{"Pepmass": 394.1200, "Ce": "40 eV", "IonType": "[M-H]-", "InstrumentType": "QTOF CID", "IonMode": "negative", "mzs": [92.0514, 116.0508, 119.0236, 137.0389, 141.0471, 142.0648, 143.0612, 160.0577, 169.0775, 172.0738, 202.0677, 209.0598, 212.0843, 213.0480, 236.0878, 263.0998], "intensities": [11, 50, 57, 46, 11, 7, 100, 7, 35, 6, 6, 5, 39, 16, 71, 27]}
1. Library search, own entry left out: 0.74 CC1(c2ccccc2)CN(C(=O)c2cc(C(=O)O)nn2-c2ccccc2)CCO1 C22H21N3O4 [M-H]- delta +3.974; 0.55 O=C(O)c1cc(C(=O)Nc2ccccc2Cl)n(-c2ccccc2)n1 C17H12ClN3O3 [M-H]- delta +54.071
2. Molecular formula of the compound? C21H18FN3O4
3. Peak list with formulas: 143.0612 C9H7N2-, 142.0648 C10H8N-, 116.0508 C8H6N-
4. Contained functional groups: carboxylic acid; amide; benzene ring; morpholine; pyrazole; aryl fluoride
5. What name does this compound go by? 5-[2-(3-fluorophenyl)morpholine-4-carbonyl]-1-phenyl-1H-pyrazole-3-carboxylic acid
6. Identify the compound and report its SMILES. O=C(c1cc(C(=O)O)nn1-c1ccccc1)N1CCOC(c2cccc(F)c2)C1
